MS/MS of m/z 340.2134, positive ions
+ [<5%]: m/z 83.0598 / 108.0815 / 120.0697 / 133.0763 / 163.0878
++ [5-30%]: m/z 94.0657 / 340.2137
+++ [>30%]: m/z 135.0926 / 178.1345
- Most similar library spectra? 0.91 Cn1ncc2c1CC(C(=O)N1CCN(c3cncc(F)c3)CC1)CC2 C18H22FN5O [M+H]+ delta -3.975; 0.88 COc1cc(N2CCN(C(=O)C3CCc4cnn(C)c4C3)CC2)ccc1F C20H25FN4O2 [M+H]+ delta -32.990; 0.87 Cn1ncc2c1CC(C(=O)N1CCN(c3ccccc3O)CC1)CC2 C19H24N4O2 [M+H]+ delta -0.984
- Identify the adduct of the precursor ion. [M+H]+
- Calculate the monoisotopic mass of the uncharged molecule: 339.2059
- Formulas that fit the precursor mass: C19H25N5O (+0.6 ppm), C12H30N5O4P (+7.6 ppm), C14H31FN3O3P (-7.6 ppm), C16H29N5OS (-9.3 ppm); 22 CHNOPSFCl formulas within 10 ppm
- Which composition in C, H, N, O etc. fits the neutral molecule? C19H25N5O
- Note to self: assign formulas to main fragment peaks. 178.1345 C10H16N3+, 163.0878 C9H11N2O+, 135.0926 C8H11N2+, 133.0763 C8H9N2+, 94.0657 C6H8N+
- Top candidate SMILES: Cc1ccncc1N1CCN(C(=O)C2CCc3cnn(C)c3C2)CC1
- Which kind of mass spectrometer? Bruker timsTOF Pro 2
- Energy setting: 40 eV
- Collision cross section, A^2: 182.8
